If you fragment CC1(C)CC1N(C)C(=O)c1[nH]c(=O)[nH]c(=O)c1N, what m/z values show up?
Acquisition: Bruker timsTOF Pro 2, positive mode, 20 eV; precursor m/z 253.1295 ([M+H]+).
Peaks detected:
Tall: [100.1126, 154.0255, 197.0680, 253.1300]
Medium: [126.0302, 180.0415, 185.0680, 222.0882]
